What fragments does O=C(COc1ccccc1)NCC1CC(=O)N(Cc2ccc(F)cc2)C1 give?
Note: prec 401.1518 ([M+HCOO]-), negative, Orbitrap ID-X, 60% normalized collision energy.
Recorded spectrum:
|| n || peak_mz || abundance || annotation ||
|| 1 || 44.998 || 100 ||  ||
|| 2 || 93.034 || 21 || C6H5O- ||
|| 3 || 92.050 || 15 || C6H6N- ||
|| 4 || 297.142 || 3 || C18H18FN2O- ||
